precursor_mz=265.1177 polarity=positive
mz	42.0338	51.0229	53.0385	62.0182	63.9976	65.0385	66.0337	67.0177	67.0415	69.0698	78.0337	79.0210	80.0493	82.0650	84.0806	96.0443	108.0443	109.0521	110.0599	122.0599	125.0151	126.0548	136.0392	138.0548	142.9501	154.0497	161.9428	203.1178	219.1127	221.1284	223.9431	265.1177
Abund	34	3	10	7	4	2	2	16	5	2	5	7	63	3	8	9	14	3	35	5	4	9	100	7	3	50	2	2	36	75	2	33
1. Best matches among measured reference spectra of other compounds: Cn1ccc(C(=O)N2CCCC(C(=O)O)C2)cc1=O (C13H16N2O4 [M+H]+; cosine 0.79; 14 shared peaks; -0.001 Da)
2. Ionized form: [M+H]+
3. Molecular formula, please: C13H16N2O4
4. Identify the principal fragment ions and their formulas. 221.1284 C12H17N2O2+, 219.1127 C12H15N2O2+, 154.0497 C7H8NO3+, 136.0392 C7H6NO2+, 80.0493 C5H6N+
5. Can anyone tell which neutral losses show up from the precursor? CO2 (carbon dioxide) to 221.1284, CH2O2 (formic acid (or H2O + CO)) to 219.1127
6. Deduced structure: Cn1ccc(C(=O)N2CCCCC2C(=O)O)cc1=O
7. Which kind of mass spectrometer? Orbitrap ID-X, MSn scans merged into one pseudo-MS2
8. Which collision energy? stepped or merged NCE 20/30/40/60
